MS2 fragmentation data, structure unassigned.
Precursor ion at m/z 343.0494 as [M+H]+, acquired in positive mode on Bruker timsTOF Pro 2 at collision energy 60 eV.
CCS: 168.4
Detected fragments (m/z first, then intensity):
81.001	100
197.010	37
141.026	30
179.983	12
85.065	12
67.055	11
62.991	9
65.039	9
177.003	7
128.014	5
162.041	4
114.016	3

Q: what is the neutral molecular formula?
C12H14ClF3N2O2S
Which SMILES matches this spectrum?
Clc1cc(C(F)(F)F)cnc1NC(C)C1(S(C)(=O)=O)CC1
